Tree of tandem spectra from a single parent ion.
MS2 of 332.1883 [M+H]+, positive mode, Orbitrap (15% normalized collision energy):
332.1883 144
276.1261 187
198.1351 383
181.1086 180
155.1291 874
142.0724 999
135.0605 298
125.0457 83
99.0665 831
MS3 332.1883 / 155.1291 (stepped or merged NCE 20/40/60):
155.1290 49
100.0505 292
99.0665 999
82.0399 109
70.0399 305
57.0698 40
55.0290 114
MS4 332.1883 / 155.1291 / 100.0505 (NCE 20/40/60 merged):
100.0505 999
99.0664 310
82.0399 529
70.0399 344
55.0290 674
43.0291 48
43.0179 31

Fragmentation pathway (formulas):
C17H23FN5O+, minus C10H8FNO gives C7H15N4+
formula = C17H22FN5O
smiles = CC(C)(C)n1ncnc1CNC(=O)NC1CCc2cc(F)ccc21
